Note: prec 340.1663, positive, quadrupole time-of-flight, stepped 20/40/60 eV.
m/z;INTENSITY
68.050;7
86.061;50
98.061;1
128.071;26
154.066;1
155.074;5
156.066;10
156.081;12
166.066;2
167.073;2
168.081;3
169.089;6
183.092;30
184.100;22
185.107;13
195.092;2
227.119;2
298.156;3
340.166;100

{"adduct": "[M+H]+", "neutral_mass": "339.1583", "precursor_ion": "C19H22N3O3+", "fragments": "185.107 C12H13N2+, 184.100 C12H12N2+, 183.092 C12H11N2+, 156.081 C11H10N+, 156.066 C7H10NO3+, 128.071 C6H10NO2+, 86.061 C4H8NO+, 68.050 C4H6N+", "formula": "C19H21N3O3", "rdbe": "11", "groups": "amide; alcohol; benzene ring; pyridine; pyrrolidine", "smiles": "CC(=O)N1CC(O)CC1C(=O)NCc1ccnc(-c2ccccc2)c1"}
